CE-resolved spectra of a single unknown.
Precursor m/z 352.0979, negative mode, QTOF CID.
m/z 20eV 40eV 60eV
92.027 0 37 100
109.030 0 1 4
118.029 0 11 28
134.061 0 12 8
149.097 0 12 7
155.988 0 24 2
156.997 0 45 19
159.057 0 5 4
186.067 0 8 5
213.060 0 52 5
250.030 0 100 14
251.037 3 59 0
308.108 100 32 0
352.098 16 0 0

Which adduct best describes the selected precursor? [M-H]-. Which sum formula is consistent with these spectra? C15H19N3O5S. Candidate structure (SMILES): CCC(C)Oc1cccc(S(=O)(=O)Nc2cnn(C)c2C(=O)O)c1.
